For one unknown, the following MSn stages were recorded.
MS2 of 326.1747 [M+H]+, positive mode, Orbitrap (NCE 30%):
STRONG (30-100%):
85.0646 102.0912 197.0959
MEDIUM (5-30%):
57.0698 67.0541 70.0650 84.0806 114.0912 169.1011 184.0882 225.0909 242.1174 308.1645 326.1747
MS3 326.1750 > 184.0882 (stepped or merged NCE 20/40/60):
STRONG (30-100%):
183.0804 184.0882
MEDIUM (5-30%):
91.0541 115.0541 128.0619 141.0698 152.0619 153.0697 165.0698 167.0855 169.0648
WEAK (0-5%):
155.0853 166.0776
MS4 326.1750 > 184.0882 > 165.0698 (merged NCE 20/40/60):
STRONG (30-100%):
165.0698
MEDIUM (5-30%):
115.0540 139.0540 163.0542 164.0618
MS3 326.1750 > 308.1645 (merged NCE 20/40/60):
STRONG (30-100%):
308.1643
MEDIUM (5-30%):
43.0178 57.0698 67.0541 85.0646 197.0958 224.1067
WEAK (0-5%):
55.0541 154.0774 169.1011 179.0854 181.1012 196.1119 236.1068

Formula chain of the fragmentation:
C20H24NO3+ -(C7H12NO2)-> C13H12O+ -(H3O)-> C13H9+
C20H24NO3+ -(H2O)-> C20H22NO2+
Formula: C20H23NO3
Smiles: Cc1ccc(-c2ccc(OCC(=O)NCC3CCCO3)cc2)cc1
